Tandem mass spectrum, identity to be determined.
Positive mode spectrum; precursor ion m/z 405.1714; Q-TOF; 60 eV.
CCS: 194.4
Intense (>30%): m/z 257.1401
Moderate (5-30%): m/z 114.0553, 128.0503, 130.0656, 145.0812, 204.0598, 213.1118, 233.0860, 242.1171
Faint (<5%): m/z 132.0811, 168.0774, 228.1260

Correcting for [M+H]+, the parent compound comes out at 405.1714 - 1.0073 = 404.1641 Da.
formula_candidates=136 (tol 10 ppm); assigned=C18H24N6O3S; error=+2.6 ppm; rdbe=10
Proposed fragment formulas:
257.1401 C14H17N4O+, loss of C4H8N2O2S
233.0860 C11H13N4S+, loss of C7H12N2O3
204.0598 C10H10N3S+, loss of C8H15N3O3
Structure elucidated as CCc1ccccc1-n1c(SCC(=O)NC(=O)NC)nnc1N1CCOCC1; its formula is C18H24N6O3S.
